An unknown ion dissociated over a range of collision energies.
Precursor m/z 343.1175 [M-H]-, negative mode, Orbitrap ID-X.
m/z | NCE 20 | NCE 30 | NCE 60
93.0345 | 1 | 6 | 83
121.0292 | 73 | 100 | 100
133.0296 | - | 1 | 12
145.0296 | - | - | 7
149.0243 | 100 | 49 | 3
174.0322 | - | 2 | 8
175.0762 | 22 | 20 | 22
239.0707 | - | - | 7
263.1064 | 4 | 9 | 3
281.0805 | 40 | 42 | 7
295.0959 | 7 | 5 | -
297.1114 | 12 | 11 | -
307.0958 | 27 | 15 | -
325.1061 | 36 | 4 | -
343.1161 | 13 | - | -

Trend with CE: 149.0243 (C8H5O3-) dominant early, 121.0292 (C7H5O2-) dominant late.
fragments: 325.1061 C19H17O5-; 307.0958 C19H15O4-; 297.1114 C18H17O4-; 281.0805 C17H13O4-; 175.0762 C11H11O2-; 149.0243 C8H5O3-; 133.0296 C8H5O2-; 121.0292 C7H5O2-
formula: C19H20O6
name: Elmycin A
smiles: CC1CC(=O)C2=C(C1)CC(O)C1(O)C2C(=O)c2cccc(O)c2C1O
main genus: Streptomyces
